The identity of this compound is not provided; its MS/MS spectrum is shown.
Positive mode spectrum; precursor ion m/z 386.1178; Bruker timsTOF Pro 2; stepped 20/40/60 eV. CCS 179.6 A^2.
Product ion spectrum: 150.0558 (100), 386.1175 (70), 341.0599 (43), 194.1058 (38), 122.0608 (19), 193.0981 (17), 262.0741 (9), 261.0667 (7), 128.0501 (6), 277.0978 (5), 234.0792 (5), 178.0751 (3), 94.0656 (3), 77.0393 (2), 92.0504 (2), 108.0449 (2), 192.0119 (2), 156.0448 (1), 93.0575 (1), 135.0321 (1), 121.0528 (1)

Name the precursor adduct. [M+H]+. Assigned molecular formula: C19H19N3O4S. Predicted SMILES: COc1ccc(C(=O)N(C)C)cc1NS(=O)(=O)c1cccc2cccnc12.
